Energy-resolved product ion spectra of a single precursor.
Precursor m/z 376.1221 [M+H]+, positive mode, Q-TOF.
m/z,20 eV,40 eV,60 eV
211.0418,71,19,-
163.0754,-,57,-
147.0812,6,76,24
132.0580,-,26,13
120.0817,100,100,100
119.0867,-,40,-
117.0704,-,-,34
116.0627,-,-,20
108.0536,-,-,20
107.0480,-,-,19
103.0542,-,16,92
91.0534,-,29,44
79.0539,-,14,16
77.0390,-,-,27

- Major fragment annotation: 211.0418 C10H11O3S+; 147.0812 C10H11O+; 132.0580 C9H8O+; 120.0817 C8H10N+; 119.0867 C9H11+; 117.0704 C9H9+; 116.0627 C9H8+; 107.0480 C7H7O+
- Formula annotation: C19H21NO5S
- Elucidated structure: CC1(C)Cc2cc(S(=O)(=O)NC(Cc3ccccc3)C(=O)O)ccc2O1
